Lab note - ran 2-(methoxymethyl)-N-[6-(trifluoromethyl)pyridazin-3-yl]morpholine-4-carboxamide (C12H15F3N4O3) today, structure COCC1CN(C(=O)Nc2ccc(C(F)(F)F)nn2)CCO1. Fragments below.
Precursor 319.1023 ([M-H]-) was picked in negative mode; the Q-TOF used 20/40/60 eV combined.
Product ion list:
- (94.010, 7%)
- (112.000, 5%) (C5F2N-)
- (132.006, 4%) (C5HF3N-)
- (162.028, 49%) (C5H3F3N3-)
- (188.008, 34%) (C6HF3N3O-)
- (319.102, 100%) (C12H14F3N4O3-)
CCS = 171.8
